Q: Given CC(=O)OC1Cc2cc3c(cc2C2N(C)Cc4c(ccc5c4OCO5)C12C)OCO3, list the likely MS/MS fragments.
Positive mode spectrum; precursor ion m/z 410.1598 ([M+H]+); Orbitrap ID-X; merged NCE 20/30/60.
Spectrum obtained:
190.086 513; 203.086 627; 231.081 678; 261.092 999; 289.087 829; 321.113 536; 350.139 830; 410.160 946
